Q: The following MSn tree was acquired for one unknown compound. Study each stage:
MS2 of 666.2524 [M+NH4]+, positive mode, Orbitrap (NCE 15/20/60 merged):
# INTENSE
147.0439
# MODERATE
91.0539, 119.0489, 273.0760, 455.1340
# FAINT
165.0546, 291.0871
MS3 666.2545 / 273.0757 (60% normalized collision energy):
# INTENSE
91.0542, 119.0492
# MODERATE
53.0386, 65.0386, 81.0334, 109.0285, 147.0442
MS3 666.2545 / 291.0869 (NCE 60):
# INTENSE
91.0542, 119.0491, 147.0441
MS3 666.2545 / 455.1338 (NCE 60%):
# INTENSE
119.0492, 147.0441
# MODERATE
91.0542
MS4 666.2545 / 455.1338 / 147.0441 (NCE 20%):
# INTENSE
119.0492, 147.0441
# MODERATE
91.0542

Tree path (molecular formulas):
C35H40NO12+, minus C20H27NO7 gives C15H13O5+
C35H40NO12+, minus C20H25NO6 gives C15H15O6+
C35H40NO12+, minus C11H17NO3 gives C24H23O9+, minus C15H16O7 gives C9H7O2+
Molecular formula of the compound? C35H36O12. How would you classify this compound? Phenylpropanoids and polyketides > Cinnamic acids and derivatives > Hydroxycinnamic acids and derivatives. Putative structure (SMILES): CC1CC(OC2OC(COC(=O)C=Cc3ccc(O)cc3)C(OC(=O)C=Cc3ccc(O)cc3)C(O)C2O)Cc2cc(O)cc(O)c21. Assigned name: feroxin B.
